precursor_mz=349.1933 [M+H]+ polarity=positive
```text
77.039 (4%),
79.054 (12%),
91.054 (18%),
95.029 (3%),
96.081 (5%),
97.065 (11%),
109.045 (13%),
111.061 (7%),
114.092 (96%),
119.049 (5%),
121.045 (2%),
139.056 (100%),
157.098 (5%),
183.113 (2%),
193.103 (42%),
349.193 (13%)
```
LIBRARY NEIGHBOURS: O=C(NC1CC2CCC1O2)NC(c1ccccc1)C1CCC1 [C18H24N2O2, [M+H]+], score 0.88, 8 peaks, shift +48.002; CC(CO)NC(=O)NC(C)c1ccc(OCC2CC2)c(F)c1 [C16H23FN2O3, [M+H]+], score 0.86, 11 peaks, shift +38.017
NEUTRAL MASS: 348.1849
CANDIDATE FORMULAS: C18H30ClFO3 (-2.1 ppm), C19H25FN2O3 (+3.2 ppm), C15H24N8S (+4.5 ppm), C15H29F4O2P (+5.4 ppm), C17H33O3PS (-8.0 ppm); 40 CHNOPSFCl formulas within 10 ppm
FORMULA: C19H25FN2O3
SMILES: CC(NC(=O)NC1CC2CCC1O2)c1ccc(OCC2CC2)c(F)c1
NAME: 1-{1-[4-(cyclopropylmethoxy)-3-fluorophenyl]ethyl}-3-{7-oxabicyclo[2.2.1]heptan-2-yl}urea
INSTRUMENT: Bruker timsTOF Pro 2
COLLISION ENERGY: 20/40/60 eV combined
CCS: 188.2
